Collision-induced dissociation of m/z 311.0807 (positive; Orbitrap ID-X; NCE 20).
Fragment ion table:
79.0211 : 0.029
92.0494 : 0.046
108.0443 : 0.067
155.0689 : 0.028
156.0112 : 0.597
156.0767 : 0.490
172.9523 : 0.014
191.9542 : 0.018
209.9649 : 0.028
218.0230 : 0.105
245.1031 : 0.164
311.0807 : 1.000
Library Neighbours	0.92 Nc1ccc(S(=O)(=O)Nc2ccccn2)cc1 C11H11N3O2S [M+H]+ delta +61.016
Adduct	[M+H]+
Formula	C12H14N4O4S
Fragments	218.0230 C6H8N3O4S+, 156.0767 C6H10N3O2+, 156.0112 C6H6NO2S+, 92.0494 C6H6N+
Name	sulfadimethoxine
Smiles	COc1cc(NS(=O)(=O)c2ccc(N)cc2)nc(OC)n1
